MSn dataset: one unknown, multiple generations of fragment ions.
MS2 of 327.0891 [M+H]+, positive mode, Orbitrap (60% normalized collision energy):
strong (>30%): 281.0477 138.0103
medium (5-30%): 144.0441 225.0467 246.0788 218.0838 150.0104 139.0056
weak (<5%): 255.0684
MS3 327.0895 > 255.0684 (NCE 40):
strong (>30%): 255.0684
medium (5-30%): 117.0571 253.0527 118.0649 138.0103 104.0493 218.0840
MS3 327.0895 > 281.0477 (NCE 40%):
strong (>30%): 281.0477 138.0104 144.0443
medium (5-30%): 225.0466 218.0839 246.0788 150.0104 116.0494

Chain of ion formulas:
C18H16ClN2O2+ -(C3H4O2)-> C15H12ClN2+
C18H16ClN2O2+ -(C2H6O)-> C16H10ClN2O+
- Chemical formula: C18H15ClN2O2
- Translate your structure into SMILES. O=C(OCC)c1cn(-c2ccc(Cl)cc2)nc1-c1ccccc1
